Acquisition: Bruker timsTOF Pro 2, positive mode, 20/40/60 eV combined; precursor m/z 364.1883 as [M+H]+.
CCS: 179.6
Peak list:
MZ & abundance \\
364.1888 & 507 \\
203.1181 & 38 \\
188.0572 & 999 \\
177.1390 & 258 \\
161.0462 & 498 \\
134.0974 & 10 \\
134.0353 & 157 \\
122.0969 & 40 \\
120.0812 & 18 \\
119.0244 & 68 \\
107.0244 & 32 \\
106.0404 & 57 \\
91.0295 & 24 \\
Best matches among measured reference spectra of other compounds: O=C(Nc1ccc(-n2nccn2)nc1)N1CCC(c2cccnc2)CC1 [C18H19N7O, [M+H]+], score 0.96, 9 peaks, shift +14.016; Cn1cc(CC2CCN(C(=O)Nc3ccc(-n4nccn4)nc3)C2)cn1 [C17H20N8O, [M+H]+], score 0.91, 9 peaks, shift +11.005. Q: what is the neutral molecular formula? C19H21N7O. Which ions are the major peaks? 203.1181 C12H15N2O+; 188.0572 C8H6N5O+; 177.1390 C11H17N2+; 134.0353 C6H4N3O+; 122.0969 C8H12N+; 119.0244 C6H3N2O+; 106.0404 C5H4N3+. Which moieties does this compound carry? urea; pyridine; piperidine. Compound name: 4-(6-methylpyridin-3-yl)-N-[6-(2H-1,2,3-triazol-2-yl)pyridin-3-yl]piperidine-1-carboxamide. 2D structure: Cc1ccc(C2CCN(C(=O)Nc3ccc(-n4nccn4)nc3)CC2)cn1.
